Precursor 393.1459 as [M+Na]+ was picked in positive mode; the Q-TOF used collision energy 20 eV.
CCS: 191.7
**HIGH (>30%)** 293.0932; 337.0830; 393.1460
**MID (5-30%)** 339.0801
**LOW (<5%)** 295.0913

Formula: C17H26N2O5S
Smiles: COc1ccc(S(=O)(=O)NC2CCN(C(=O)OC(C)(C)C)CC2)cc1
